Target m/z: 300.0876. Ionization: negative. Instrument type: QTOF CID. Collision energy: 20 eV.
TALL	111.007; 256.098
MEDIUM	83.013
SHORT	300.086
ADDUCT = [M-H]-
CANDIDATE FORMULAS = C16H15NO5 (-0.5 ppm), C9H18ClF2N5S (+3.1 ppm), C9H21ClN3O4P (-3.1 ppm), C14H14F3NO3 (+7.6 ppm); 40 CHNOPSFCl formulas within 10 ppm
FORMULA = C16H15NO5
NEUTRAL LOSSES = CO2 (carbon dioxide) to 256.098
SMILES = O=C(O)c1coc(C(=O)N2CCOCC2c2ccccc2)c1
